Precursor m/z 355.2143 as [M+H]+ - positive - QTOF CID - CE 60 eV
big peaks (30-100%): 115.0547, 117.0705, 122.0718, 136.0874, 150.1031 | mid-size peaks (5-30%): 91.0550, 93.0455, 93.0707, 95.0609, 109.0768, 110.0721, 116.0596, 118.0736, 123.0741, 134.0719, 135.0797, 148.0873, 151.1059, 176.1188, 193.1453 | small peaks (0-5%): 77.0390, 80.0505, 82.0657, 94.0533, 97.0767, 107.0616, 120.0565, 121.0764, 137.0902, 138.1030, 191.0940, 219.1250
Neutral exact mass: 354.2056
What's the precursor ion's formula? C20H27N4O2+
Interpreted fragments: 150.1031 C8H12N3+, 136.0874 C7H10N3+, 122.0718 C6H8N3+, 117.0705 C9H9+, 115.0547 C9H7+, 110.0721 C5H8N3+, 95.0609 C5H7N2+, 91.0550 C7H7+
State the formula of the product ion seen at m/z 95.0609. C5H7N2+
The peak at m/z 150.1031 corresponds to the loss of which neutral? C12H15NO2
Which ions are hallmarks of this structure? 91.0550 = benzyl/tropylium
From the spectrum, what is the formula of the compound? C20H26N4O2
Compute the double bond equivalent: 10
Which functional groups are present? amide; alcohol; benzene ring
Translate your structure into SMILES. Cc1ccc(N2CCCN(C(=O)C(C)(O)Cc3ccccc3)CC2)nn1
